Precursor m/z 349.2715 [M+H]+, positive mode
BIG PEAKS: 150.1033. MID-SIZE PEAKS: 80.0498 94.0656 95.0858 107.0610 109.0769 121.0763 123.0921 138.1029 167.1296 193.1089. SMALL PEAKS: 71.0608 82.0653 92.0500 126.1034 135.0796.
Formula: C18H32N6O
Fragments: 193.1089 C9H13N4O+, 167.1296 C8H15N4+, 150.1033 C8H12N3+, 138.1029 C7H12N3+, 123.0921 C7H11N2+, 109.0769 C6H9N2+, 107.0610 C6H7N2+, 94.0656 C6H8N+
Smiles: Cc1cc(CNC(=O)NC2CCC(CN(C)C)CC2)nc(N(C)C)n1
Name: 1-{[2-(dimethylamino)-6-methylpyrimidin-4-yl]methyl}-3-{4-[(dimethylamino)methyl]cyclohexyl}urea
Instrument: Bruker timsTOF Pro 2
Collision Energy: 60 eV
Ccs: 198.5
